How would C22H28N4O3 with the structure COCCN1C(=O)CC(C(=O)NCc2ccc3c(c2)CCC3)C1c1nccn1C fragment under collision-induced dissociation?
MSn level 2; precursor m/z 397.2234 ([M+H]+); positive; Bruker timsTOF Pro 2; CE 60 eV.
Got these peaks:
major at m/z 121.077 [C7H9N2+],131.086 [C10H11+].
moderate at m/z 83.061 [C4H7N2+],91.055 [C7H7+],110.061 [C6H8NO+],116.062 [C9H8+],129.070 [C10H9+],149.072 [C8H9N2O+].
CCS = 201.7
